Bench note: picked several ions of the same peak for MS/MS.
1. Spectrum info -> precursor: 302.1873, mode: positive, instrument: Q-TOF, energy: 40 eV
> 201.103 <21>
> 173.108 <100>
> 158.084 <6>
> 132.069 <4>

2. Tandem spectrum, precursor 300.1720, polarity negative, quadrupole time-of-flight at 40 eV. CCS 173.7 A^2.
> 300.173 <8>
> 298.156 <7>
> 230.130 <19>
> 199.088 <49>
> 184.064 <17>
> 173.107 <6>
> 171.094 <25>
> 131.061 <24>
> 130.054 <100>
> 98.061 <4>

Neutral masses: 301.1800 from 302.1873 as [M+H]+; 301.1793 from 300.1720 as [M-H]-.
1. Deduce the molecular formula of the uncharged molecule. C17H23N3O2
2. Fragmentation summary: from the [M-H]- precursor, 230.130 C13H16N3O-, 199.088 C12H11N2O-, 171.094 C11H11N2-, 131.061 C8H7N2-, 130.054 C8H6N2-
3. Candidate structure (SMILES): CC(C)(Cc1nc2ccccc2[nH]1)C(=O)NCC(O)C1CC1
4. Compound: 3-(1H-1,3-benzodiazol-2-yl)-N-(2-cyclopropyl-2-hydroxyethyl)-2,2-dimethylpropanamide
